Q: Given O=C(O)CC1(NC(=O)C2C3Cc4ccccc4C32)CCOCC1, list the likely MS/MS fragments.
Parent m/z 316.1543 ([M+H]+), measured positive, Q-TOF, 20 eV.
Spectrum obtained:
129.0702 [12][C10H9+] 157.0657 [100][C11H9O+] 160.0973 [14][C7H14NO3+] 174.0919 [13][C11H12NO+] 298.1440 [6][C18H20NO3+] 316.1554 [12][C18H22NO4+]
